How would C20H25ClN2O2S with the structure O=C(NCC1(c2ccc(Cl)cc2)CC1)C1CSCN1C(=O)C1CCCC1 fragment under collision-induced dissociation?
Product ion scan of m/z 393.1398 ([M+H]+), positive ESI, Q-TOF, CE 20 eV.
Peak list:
strong (>30%): 184.0799 [C9H14NOS+] 212.0748 [C10H14NO2S+]
medium (5-30%): 88.0218 [C3H6NS+] 97.0653 [C6H9O+] 297.0832 [C14H18ClN2OS+]
weak (<5%): 69.0704 [C5H9+] 393.1415 [C20H26ClN2O2S+]
Collision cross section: 187.6
